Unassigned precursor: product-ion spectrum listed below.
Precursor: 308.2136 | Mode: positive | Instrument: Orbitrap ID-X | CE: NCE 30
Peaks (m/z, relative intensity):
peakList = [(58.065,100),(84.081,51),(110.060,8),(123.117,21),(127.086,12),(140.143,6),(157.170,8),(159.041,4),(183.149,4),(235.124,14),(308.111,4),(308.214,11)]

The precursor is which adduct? [M+H]+
Deduce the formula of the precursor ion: C17H27FN3O+
What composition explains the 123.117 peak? C9H15+
For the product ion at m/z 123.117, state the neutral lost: C8H12FN3O
Is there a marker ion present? 84.081 = tetrahydropyridinium (piperidine type)
Formula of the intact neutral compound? C17H26FN3O
Anyone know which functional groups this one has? secondary amine; urea; benzene ring; piperidine; aryl fluoride
Can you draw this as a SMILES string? C1(C)(C)CC(NC(=O)NCc2cccc(F)c2)CC(C)(C)N1
